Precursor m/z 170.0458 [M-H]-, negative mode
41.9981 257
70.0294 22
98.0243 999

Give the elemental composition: C7H9NO4. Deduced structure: CC(C(=O)O)N1C(=O)CCC1=O. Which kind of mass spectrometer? Orbitrap ID-X. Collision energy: NCE 60.
